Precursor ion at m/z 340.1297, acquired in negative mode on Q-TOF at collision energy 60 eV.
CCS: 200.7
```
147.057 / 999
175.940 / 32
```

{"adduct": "[M+HCOO]-", "neutral_mass": "295.1321", "formula": "C17H17N3O2", "smiles": "N#CC1(C(=O)Nc2ccc3c(c2)CC(=O)N3)CC12CCCC2"}
